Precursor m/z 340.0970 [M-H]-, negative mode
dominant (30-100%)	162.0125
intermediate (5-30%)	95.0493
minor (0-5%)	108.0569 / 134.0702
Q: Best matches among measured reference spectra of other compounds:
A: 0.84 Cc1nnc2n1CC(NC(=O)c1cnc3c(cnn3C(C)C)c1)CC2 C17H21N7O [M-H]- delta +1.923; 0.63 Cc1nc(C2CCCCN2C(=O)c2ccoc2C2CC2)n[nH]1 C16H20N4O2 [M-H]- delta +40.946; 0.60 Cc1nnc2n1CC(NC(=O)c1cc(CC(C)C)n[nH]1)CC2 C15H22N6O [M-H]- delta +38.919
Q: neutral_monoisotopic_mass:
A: 341.1043
Q: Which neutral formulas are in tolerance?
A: C17H16ClN5O (-0.2 ppm), C8H17F5N5O2P (+0.8 ppm), C10H20F4NO5P (+8.1 ppm); 77 CHNOPSFCl formulas within 10 ppm
Q: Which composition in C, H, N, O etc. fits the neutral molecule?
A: C17H16ClN5O
Q: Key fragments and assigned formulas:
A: 162.0125 C9H5ClN-
Q: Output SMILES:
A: Cc1nc2n(n1)CC(NC(=O)c1ccnc3cc(Cl)ccc13)CC2
Q: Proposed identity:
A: 7-chloro-N-{2-methyl-5H,6H,7H,8H-[1,2,4]triazolo[1,5-a]pyridin-6-yl}quinoline-4-carboxamide
Q: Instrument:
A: Bruker timsTOF Pro 2
Q: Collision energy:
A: 60 eV
Q: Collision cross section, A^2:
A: 183.3
